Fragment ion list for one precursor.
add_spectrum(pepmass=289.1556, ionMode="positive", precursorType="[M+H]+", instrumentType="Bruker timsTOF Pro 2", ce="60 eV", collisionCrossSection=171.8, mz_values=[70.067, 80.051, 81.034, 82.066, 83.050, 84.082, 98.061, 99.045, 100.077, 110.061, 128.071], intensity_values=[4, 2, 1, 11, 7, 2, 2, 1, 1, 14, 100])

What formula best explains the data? C16H20N2O3
Compound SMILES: CC1Cc2ccccc2N1C(=O)CN1CCC(C(=O)O)C1
